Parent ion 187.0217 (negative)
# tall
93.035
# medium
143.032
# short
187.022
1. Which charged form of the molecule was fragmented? [M-H]-
2. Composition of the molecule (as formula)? C8H6F2O3
3. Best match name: 2-(difluoromethoxy)benzoic acid
4. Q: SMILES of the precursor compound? O=C(O)c1ccccc1OC(F)F
5. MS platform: Orbitrap ID-X
6. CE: NCE 15
